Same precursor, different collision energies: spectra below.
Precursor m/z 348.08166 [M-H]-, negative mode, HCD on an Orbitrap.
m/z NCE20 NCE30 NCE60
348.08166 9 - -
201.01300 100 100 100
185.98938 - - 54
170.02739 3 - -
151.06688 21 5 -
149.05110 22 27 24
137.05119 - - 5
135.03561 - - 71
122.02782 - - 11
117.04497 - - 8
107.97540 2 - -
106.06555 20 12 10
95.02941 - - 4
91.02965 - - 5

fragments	135.03561 C7H4FN2-, 106.06555 C7H8N-
formula	C16H16FN3O3S
smiles	O=C(CN1c2cc(F)ccc2N(C)S1(=O)=O)Nc1ccccc1C
